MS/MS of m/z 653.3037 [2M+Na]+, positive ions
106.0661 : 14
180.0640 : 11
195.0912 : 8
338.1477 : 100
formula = C17H21N3O3
smiles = CNC(=O)C1(COC)CCCN1C(=O)Cc1ccc(C#N)cc1
instrument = Bruker timsTOF Pro 2
collision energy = 60 eV
ccs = 238.9
